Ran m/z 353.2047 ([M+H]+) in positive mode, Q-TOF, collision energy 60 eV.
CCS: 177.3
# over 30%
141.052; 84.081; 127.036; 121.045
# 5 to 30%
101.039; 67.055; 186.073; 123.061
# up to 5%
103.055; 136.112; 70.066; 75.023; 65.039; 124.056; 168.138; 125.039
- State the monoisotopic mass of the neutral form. 352.1962
- Which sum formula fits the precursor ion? C19H27F2N2O2+
- Which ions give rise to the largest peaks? 186.073 C9H10F2NO+, 141.052 C8H7F2+, 127.036 C7H5F2+, 123.061 C8H8F+, 121.045 C8H6F+, 101.039 C8H5+, 84.081 C5H10N+, 67.055 C5H7+
- The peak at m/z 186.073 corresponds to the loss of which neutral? C10H17NO
- Indicative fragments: 70.066 = pyrrolinium (proline/pyrrolidine immonium)
- Identify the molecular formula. C19H26F2N2O2
- Rings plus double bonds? 7
- Predicted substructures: amide, methoxy, tertiary amine, benzene ring, pyrrolidine, aryl fluoride
- Report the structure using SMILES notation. COC1CCN(C2CCCC2NC(=O)CCc2cc(F)ccc2F)C1
- Which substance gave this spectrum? 3-(2,5-difluorophenyl)-N-[(1R,2S)-2-(3-methoxypyrrolidin-1-yl)cyclopentyl]propanamide
